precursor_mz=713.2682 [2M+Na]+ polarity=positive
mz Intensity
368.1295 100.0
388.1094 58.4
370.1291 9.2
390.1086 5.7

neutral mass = 345.1399
formula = C19H23NO3S
fragments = 368.1295 C19H23NNaO3S+
instrument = Bruker timsTOF Pro 2
collision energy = 20/40/60 eV combined
ccs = 261.3
